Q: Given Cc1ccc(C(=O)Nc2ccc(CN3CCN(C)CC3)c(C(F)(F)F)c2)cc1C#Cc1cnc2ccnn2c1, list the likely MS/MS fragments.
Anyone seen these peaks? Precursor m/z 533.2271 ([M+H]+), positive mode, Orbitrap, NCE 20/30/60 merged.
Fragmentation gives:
260.0820	100	C16H10N3O+
101.1070	65	C5H13N2+
205.0761	27
166.0652	10
232.0870	9	C15H10N3+
178.0652	9
250.0974	9
99.0914	7	C5H11N2+
